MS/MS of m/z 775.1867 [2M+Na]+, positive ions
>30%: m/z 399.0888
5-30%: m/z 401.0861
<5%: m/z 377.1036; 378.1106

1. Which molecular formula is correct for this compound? C19H18ClFN2O3
2. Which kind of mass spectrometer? Bruker timsTOF Pro 2
3. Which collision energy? stepped 20/40/60 eV
4. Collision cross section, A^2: 262.0
